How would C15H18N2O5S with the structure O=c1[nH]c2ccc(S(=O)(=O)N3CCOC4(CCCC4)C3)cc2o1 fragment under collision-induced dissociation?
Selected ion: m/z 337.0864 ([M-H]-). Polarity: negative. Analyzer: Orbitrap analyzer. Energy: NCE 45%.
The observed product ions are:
65.9980 (2), 68.0136 (5), 81.0215 (3, C4H3NO-), 133.0163 (100, C7H3NO2-), 136.0031 (2), 149.0112 (56), 196.9781 (24, C7H3NO4S-), 337.0858 (44, C15H17N2O5S-)
